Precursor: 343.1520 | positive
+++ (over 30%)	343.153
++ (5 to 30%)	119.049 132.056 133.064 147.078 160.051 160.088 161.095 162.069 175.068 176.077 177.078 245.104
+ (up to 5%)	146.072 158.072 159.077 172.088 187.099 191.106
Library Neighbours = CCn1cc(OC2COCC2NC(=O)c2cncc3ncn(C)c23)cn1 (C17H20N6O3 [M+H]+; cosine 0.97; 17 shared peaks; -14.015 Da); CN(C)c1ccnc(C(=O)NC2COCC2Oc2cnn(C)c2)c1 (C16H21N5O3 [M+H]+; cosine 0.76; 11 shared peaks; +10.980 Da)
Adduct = [M+H]+
Candidate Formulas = C14H27ClO7 (+0.6 ppm), C16H18N6O3 (+2.0 ppm), C13H22ClF3N4O (+3.8 ppm), C13H22N6O3S (-7.9 ppm), C16H20F6O (+8.4 ppm); 61 CHNOPSFCl formulas within 10 ppm
Formula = C16H18N6O3
Smiles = Cn1cc(OC2COCC2NC(=O)c2cncc3ncn(C)c23)cn1
Name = 1-methyl-N-[(3S,4S)-4-[(1-methyl-1H-pyrazol-4-yl)oxy]oxolan-3-yl]-1H-imidazo[4,5-c]pyridine-7-carboxamide
Instrument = Bruker timsTOF Pro 2
Collision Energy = 20/40/60 eV combined
Ccs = 179.8
